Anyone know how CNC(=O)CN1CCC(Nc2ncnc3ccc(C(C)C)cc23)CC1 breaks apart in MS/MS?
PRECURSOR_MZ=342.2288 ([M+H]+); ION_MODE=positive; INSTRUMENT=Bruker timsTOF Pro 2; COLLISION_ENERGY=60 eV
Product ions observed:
**TALL [>30%]** 96.0809 [C6H10N+]	172.0886 [C10H10N3+]	173.0948	188.1187 [C11H14N3+]
**MEDIUM [5-30%]** 84.0807 [C5H10N+]	94.0651 [C6H8N+]	101.0712 [C4H9N2O+]	124.0762 [C7H10NO+]	145.0635	171.0922 [C11H11N2+]	187.1238
**SHORT [<5%]** 80.0496 [C5H6N+]
Collision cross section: 182.5
